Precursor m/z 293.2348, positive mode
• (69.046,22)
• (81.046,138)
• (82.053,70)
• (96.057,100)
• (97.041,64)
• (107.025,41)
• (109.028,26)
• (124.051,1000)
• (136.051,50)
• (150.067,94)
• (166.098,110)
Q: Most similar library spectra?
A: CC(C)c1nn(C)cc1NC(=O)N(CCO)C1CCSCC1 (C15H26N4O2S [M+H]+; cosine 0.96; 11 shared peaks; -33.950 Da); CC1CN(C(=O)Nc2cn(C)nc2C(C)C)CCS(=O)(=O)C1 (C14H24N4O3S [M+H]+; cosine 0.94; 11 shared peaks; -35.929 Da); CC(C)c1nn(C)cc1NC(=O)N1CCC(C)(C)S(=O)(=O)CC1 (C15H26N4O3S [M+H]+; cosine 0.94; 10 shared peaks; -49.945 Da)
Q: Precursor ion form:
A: [M+H]+
Q: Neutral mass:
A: 292.2263
Q: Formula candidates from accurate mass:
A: C13H29FN4O2 (+0.2 ppm), C14H33N2O2P (-1.5 ppm), C16H28N4O (+4.1 ppm), C15H32O5 (+8.7 ppm), C9H25FN10 (+9.4 ppm); 7 CHNOPSFCl formulas within 10 ppm
Q: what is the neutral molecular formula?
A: C16H28N4O
Q: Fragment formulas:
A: 166.098 C8H12N3O+; 150.067 C7H8N3O+; 124.051 C5H6N3O+; 96.057 C4H6N3+; 81.046 C4H5N2+
Q: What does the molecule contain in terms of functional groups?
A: urea; pyrazole
Q: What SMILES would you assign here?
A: CC(C)c1nn(C)cc1NC(=O)N(C)CC1CCCCC1
Q: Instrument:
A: Bruker timsTOF Pro 2
Q: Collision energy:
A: 60 eV
Q: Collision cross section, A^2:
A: 180.7
